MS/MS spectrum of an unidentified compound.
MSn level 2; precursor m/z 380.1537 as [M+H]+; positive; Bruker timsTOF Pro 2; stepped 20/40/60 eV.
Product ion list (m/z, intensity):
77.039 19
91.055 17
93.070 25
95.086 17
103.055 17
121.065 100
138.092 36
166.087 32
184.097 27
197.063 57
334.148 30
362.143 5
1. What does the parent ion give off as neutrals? CH2O2 (formic acid (or H2O + CO)) to 334.148
2. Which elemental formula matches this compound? C19H25NO5S
3. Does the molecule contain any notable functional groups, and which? carboxylic acid, amide, benzene ring
4. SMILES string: CCS(=O)(=O)c1ccc(C(C)NC(=O)C2(C(=O)O)CC3(CCC3)C2)cc1
